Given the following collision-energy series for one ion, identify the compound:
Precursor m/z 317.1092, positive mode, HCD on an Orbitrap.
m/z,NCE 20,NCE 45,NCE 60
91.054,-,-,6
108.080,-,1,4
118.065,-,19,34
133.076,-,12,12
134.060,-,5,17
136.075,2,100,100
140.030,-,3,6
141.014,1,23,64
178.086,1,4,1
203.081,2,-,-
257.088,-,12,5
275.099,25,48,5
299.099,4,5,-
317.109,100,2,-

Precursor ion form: [M+H]+
Annotate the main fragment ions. 275.099 C15H13F2N2O+; 257.088 C15H11F2N2+; 141.014 C7H3F2O+; 134.060 C8H8NO+; 133.076 C8H9N2+; 118.065 C8H8N+
Assigned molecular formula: C17H14F2N2O2
Best-matching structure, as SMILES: c12ccc(NC(=O)c3c(F)cccc3F)cc1N(C(C)=O)CC2
